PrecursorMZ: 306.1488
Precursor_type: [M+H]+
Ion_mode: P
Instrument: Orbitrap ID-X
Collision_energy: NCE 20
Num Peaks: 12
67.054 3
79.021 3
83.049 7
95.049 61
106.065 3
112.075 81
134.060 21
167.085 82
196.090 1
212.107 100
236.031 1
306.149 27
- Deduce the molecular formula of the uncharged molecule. C20H19NO2
- Best-matching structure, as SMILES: O=C(NCCc1ccoc1)C(c1ccccc1)c1ccccc1
